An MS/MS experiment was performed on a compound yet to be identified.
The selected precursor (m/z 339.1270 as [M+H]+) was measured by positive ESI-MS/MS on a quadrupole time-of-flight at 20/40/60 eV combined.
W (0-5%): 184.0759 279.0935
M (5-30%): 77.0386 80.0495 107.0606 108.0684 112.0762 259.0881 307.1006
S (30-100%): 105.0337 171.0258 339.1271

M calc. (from [M+H]+): 339.1270 - 1.0073 = 338.1197 Da
Elemental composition C15H16F2N4O3 (+2.0 ppm, RDBE 9), picked from 71 formulas within 10 ppm.
What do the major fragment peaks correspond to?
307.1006 C14H13F2N4O2+, loss of methanol (CH4O)
184.0759 C12H10NO+, loss of C3H7F2N3O2
171.0258 C8H5F2O2+, loss of C7H12N4O
112.0762 C6H10NO+, loss of C9H7F2N3O2
108.0684 C6H8N2+, loss of C9H9F2N2O3
107.0606 C6H7N2+, loss of C9H10F2N2O3
105.0337 C7H5O+, loss of C8H12F2N4O2
80.0495 C5H6N+, loss of C10H11F2N3O3
77.0386 C6H5+, loss of C9H12F2N4O3; phenyl
These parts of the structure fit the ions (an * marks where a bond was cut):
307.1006 *C1CN(Cc2cccc3c2OC(F)(F)O3)CC1c1c[nH]nn1
171.0258 *Cc1cccc2c1OC(F)(F)O2
112.0762 *CN1CC(*)C(OC)C1
Output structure COC1CN(Cc2cccc3c2OC(F)(F)O3)CC1c1c[nH]nn1, formula C15H16F2N4O3.
